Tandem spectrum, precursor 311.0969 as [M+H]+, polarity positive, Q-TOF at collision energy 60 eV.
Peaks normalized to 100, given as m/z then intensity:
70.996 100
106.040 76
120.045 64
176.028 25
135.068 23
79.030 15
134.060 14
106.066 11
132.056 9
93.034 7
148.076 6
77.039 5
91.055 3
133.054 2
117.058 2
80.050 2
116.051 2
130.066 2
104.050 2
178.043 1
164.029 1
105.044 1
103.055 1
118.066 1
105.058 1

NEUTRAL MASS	310.0888
DIAGNOSTIC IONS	77.039 = phenyl
FORMULA	C16H14N4OS
RDBE	12
GROUPS	aniline nitrogen, benzene ring, thiazole, pyrimidine
SMILES	c1cnc(-c2nc(CN3CCOc4ccccc43)cs2)nc1
NAME	4-{[2-(pyrimidin-2-yl)-1,3-thiazol-4-yl]methyl}-3,4-dihydro-2H-1,4-benzoxazine
